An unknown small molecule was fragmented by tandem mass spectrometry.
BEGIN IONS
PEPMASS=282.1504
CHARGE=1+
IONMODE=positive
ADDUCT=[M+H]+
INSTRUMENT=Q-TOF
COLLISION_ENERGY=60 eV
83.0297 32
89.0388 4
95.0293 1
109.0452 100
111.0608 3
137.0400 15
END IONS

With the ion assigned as [M+H]+, the free molecule has mass 282.1504 - 1.0073 = 281.1431.
16 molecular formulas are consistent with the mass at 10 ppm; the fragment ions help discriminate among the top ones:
C15H20FNO3 +1.4 ppm, 100%
C13H22F3NS +2.2 ppm, 22%
C13H17F2N5 -7.4 ppm, 90%
Most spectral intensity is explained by C15H20FNO3; it sits at +1.4 ppm with RDBE 6.
Consistent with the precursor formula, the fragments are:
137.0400 C8H6FO+, loss of C7H15NO2
109.0452 C7H6F+, loss of C8H15NO3; fluorobenzyl
89.0388 C7H5+, loss of C8H16FNO3
Structure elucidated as CCC(CC)(CC(=O)O)NC(=O)c1ccc(F)cc1C; its formula is C15H20FNO3.
